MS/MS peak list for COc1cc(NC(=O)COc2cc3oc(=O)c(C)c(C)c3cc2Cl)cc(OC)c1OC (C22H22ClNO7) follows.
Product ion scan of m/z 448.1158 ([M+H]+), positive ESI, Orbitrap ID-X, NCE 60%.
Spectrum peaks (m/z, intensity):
108.0443   7; 122.0600   10 <C7H8NO+>; 139.0755   6 <C8H11O2+>; 140.0706   17 <C7H10NO2+>; 150.0549   9 <C8H8NO2+>; 167.0705   19 <C9H11O3+>; 168.0656   100 <C8H10NO3+>; 178.0500   20 <C9H8NO3+>; 193.0734   6 <C10H11NO3+>; 210.0764   11 <C10H12NO4+>; 225.0315   11 <C11H10ClO3+>; 239.0471   7 <C12H12ClO3+>
